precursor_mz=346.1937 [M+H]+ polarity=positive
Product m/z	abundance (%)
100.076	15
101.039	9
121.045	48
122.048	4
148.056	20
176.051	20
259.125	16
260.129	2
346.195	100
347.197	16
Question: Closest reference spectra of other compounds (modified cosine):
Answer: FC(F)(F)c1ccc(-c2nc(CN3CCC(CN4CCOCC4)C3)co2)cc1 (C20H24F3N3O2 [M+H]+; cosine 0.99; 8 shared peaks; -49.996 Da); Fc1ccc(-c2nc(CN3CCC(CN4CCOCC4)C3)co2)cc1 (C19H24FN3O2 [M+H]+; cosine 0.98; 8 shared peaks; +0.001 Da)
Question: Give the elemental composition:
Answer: C19H24FN3O2
Question: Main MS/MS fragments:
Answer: 259.125 C15H16FN2O+; 176.051 C10H7FNO+; 148.056 C9H7FN+; 100.076 C5H10NO+
Question: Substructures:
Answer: tertiary amine, benzene ring, morpholine, pyrrolidine, aryl fluoride
Question: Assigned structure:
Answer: Fc1cccc(-c2nc(CN3CCC(CN4CCOCC4)C3)co2)c1
Question: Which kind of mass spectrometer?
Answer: Bruker timsTOF Pro 2
Question: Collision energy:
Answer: stepped 20/40/60 eV
